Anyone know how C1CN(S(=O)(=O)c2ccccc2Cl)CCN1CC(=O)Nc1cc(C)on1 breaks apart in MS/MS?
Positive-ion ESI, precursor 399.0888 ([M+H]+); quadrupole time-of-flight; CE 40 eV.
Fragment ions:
273.046  1000 [C11H14ClN2O2S+], 97.076  444 [C5H9N2+], 99.092  207 [C5H11N2+], 261.046  30 [C10H14ClN2O2S+], 85.076  27 [C4H9N2+], 83.060  24 [C4H7N2+], 111.055  20 [C5H7N2O+]
Collision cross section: 193.0
